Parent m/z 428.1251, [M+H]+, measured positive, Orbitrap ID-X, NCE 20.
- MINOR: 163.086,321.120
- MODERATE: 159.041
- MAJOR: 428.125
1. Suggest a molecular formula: C19H20F3N3O3S
2. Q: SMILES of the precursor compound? Cc1nn(CCNS(=O)(=O)Cc2ccc(C(F)(F)F)cc2)c(C)c1-c1ccco1
